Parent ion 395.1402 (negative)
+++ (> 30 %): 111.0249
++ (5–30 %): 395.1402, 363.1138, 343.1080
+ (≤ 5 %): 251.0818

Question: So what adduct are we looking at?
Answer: [M-H]-
Question: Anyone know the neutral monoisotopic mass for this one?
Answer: 396.1485
Question: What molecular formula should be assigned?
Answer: C22H21FN2O4
Question: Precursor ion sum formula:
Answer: C22H20FN2O4-
Question: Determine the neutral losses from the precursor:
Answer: CH4O (methanol) to 363.1138
Question: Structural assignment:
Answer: COC(=O)C1CC(Oc2ccccc2F)CN1C(=O)Cc1c[nH]c2ccccc12
Question: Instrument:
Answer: Orbitrap ID-X
Question: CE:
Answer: NCE 20%
